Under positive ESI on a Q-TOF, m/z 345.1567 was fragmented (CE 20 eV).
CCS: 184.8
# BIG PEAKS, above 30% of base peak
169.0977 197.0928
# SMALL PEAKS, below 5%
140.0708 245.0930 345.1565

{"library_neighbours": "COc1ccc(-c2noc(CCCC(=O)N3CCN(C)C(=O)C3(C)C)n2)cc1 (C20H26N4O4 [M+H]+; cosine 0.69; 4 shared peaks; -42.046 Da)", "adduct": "[M+H]+", "candidate_formulas": "C13H27F2N2O2PS (-1.4 ppm), C15H25N2O5P (-2.0 ppm), C16H25ClN2O4 (-2.5 ppm), C17H20N4O4 (+2.8 ppm), C15H28ClF2O2P (+3.1 ppm); 62 CHNOPSFCl formulas within 10 ppm", "formula": "C17H20N4O4", "fragments": "169.0977 C8H13N2O2+", "groups": "amide; lactam; methoxy; benzene ring; piperazine", "smiles": "COc1ccc(-c2noc(CCCC(=O)N3CCNC(=O)C3)n2)cc1"}
